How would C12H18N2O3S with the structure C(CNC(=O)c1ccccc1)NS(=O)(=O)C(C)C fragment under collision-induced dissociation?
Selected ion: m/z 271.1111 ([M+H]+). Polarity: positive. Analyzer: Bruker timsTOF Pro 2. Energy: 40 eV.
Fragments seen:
strong (>30%): 105.035 77.040
medium (5-30%): 148.077
Ion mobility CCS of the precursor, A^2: 159.6
